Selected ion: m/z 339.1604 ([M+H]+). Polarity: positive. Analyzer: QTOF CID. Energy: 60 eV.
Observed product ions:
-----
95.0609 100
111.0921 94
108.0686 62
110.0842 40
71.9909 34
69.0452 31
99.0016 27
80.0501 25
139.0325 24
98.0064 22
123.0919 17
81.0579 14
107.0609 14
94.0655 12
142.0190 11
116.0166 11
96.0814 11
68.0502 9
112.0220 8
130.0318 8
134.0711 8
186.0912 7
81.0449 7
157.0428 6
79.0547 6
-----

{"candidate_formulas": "C12H16F2N10 (+1.1 ppm), C14H22N6O2S (+1.9 ppm), C16H23ClN4O2 (+6.4 ppm), C14H27FN2O2S2 (+9.8 ppm); 52 CHNOPSFCl formulas within 10 ppm", "formula": "C14H22N6O2S", "smiles": "c1(C(C)C)cnc(S(=O)(=O)Cc2nnnn2C2CC2)n1C(C)C"}
